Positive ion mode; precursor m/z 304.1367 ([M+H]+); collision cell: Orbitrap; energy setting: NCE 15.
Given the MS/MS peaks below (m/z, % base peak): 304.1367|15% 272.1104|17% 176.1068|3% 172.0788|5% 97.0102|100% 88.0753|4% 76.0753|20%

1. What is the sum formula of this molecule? C17H21NO2S
2. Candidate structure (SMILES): COCCN(Cc1ccsc1)C(=O)CCc1ccccc1
